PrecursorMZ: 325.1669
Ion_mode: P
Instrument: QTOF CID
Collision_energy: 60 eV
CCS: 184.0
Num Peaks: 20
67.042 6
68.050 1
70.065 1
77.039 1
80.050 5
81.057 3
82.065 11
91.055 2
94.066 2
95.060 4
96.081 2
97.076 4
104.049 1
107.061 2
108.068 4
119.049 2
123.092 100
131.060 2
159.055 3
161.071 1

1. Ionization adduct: [M+H]+
2. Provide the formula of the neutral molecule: C18H20N4O2
3. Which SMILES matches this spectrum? Cc1n[nH]c(C)c1C(C)Cc1nc(-c2ccc3c(c2)CCO3)no1
